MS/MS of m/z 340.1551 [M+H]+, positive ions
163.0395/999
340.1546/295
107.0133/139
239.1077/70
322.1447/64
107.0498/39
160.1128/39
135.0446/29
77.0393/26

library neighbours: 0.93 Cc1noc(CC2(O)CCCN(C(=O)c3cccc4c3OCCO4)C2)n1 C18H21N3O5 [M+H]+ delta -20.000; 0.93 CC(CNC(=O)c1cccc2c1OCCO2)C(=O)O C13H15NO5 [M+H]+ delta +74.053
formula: C20H21NO4
smiles: CC1CN(C(=O)c2cccc3c2OCCO3)CC(c2ccccc2)O1
instrument: Bruker timsTOF Pro 2
collision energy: 20/40/60 eV combined
ccs: 179.9
